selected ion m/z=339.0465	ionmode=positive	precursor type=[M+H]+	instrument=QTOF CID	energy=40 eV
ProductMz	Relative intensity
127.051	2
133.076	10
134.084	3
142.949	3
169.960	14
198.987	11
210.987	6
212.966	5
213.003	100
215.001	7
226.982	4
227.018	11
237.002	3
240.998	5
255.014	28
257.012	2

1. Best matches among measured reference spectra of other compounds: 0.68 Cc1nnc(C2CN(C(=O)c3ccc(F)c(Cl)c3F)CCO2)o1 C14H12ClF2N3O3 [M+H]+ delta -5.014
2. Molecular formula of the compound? C13H15BrN4O2
3. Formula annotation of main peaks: 255.014 C10H12BrN2O+; 213.003 C8H10BrN2+; 169.960 C6H5BrN+
4. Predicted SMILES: Cc1nnc(C2CN(c3ccc(Br)c(C)n3)CCO2)o1
5. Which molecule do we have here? 4-(5-bromo-6-methylpyridin-2-yl)-2-(5-methyl-1,3,4-oxadiazol-2-yl)morpholine
